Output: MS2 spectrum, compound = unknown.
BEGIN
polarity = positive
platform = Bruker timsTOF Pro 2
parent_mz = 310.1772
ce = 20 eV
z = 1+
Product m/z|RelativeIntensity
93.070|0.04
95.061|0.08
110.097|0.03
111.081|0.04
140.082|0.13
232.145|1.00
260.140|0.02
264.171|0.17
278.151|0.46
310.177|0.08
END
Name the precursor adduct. [M+H]+
Precursor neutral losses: CH4O (methanol) to 278.151; CH2O2 (formic acid (or H2O + CO)) to 264.171
Deduce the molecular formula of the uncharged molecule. C15H23N3O4
RDBE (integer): 6
SMILES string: COC1CCCC(C(NC(=O)C(C)n2cccn2)C(=O)O)C1
